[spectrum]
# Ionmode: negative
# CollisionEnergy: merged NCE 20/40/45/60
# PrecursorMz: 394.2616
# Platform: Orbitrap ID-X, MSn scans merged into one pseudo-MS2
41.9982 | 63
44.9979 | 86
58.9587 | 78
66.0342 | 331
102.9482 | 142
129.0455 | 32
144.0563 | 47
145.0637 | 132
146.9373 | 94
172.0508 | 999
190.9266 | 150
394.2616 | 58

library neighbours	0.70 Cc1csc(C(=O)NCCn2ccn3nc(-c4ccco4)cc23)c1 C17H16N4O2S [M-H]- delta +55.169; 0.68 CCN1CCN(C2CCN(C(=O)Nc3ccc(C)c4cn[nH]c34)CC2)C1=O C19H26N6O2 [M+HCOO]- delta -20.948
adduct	[M-H]-
candidate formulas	C15H35ClFN9 (+0.2 ppm), C23H33N5O (+0.9 ppm), C19H38FNO6 (+1.4 ppm), C20H34FN5O2 (-2.0 ppm), C22H37NO5 (+4.3 ppm); 14 CHNOPSFCl formulas within 5 ppm
formula	C23H33N5O
fragments	172.0508 C9H6N3O-, 145.0637 C8H7N3-, 66.0342 C4H4N-
smiles	C(CCN(C)C)n1c(C)nc2cc(NC(=O)C(CC(C)C)n3cccc3)ccc21
